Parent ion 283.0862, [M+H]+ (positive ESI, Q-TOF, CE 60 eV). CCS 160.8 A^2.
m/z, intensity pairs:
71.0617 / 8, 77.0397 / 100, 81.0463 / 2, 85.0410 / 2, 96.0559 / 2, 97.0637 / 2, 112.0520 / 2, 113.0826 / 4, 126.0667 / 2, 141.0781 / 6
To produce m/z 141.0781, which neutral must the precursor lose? C6H6O2S. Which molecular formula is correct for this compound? C11H14N4O3S. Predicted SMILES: CN(C)c1noc(CNS(=O)(=O)c2ccccc2)n1.
